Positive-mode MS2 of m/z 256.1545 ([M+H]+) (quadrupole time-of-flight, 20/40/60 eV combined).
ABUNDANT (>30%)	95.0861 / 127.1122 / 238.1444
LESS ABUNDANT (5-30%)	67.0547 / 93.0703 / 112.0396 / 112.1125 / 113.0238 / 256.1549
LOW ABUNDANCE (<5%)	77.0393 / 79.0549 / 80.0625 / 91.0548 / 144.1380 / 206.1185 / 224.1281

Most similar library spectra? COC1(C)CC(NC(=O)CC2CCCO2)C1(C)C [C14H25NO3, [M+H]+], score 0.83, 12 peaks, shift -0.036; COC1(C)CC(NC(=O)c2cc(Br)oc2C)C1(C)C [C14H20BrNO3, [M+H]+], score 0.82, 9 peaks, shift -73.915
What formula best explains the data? C13H21NO4
Exercise: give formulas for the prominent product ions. 238.1444 C13H20NO3+, 127.1122 C8H15O+, 113.0238 C5H5O3+, 112.1125 C7H14N+, 95.0861 C7H11+
Give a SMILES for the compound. COC1(C)CC(NC(=O)C2CC2C(=O)O)C1(C)C
